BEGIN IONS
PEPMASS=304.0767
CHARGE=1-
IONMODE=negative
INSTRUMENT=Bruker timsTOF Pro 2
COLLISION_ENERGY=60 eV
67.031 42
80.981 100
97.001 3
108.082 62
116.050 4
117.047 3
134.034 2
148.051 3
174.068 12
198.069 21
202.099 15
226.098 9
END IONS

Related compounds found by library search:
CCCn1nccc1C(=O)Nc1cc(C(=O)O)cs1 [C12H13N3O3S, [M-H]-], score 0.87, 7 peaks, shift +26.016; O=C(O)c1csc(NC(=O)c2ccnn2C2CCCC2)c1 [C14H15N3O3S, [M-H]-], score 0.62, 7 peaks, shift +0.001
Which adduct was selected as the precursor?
[M-H]-
From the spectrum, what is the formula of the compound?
C14H15N3O3S
Compound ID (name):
5-[1-(cyclobutylmethyl)-1H-pyrazole-5-amido]thiophene-3-carboxylic acid
In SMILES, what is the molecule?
C1CC(Cn2nccc2C(=O)Nc2cc(C(=O)O)cs2)C1
